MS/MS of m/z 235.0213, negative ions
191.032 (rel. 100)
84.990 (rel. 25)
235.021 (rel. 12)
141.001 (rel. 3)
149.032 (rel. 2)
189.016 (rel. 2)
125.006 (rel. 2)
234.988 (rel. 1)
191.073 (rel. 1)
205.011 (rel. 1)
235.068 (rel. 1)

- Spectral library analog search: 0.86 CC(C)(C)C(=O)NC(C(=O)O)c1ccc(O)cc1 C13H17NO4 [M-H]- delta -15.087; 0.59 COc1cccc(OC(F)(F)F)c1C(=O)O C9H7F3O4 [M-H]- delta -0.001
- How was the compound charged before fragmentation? [M-H]-
- what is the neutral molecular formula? C9H7F3O4
- Assign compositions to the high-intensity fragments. 191.032 C8H6F3O2-, 84.990 CF3O-
- What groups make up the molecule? carboxylic acid, alcohol, benzene ring, trifluoromethyl
- SMILES: FC(F)(F)Oc1cccc(C(O)C(=O)O)c1
- Instrument: Orbitrap ID-X
- Energy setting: NCE 15%
